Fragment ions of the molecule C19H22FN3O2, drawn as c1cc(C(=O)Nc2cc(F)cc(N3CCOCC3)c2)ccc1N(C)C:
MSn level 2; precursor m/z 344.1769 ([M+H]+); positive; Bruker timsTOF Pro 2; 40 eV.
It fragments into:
intense (> 30 %):
148.076
moderate (5–30 %):
120.081
faint (≤ 5 %):
122.097
